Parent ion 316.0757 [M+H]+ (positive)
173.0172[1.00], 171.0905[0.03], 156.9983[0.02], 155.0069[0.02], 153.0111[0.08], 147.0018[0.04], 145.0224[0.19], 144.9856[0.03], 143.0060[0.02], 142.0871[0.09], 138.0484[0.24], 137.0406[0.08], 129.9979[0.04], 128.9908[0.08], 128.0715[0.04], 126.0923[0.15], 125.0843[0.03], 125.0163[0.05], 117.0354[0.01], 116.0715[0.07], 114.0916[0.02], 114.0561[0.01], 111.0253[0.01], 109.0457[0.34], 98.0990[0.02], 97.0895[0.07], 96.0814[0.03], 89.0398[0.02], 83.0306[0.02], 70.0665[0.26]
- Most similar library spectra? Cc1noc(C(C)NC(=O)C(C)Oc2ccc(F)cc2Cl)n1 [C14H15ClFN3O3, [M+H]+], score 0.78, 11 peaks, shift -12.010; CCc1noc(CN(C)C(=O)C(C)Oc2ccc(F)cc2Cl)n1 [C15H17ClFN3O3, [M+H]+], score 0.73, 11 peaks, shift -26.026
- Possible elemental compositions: C8H19ClN5O2PS (-0.4 ppm), C14H15ClFNO4 (+3.4 ppm), C17H11F2NO3 (-7.2 ppm), C8H15F5NO4P (+8.1 ppm); 62 CHNOPSFCl formulas within 10 ppm
- Molecular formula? C14H15ClFNO4
- Structure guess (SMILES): CC(Oc1ccc(F)cc1Cl)C(=O)N1CCCC1C(=O)O
- MS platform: Bruker timsTOF Pro 2
- Collision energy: 40 eV
